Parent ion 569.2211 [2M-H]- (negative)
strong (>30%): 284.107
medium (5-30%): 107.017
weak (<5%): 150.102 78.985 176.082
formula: C12H19N3O3S
fragments: 284.107 C12H18N3O3S-; 150.102 C8H12N3-; 107.017 C3H7O2S-; 78.985 CH3O2S-
smiles: c1(NC(=O)C(C)S(C)(=O)=O)cnc(C(C)(C)C)nc1
instrument: Bruker timsTOF Pro 2
collision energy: 20/40/60 eV combined
ccs: 234.2
